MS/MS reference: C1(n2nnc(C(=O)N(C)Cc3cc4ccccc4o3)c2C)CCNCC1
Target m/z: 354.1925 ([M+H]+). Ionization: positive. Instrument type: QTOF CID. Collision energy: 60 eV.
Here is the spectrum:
mid-size peaks | 77.039 [C6H5+]	82.066 [C5H8N+]	84.082 [C5H10N+]	103.055 [C8H7+]	108.081	115.055 [C9H7+]	128.062	136.076	154.066	189.103
big peaks | 131.050 [C9H7O+]
Collision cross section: 183.3
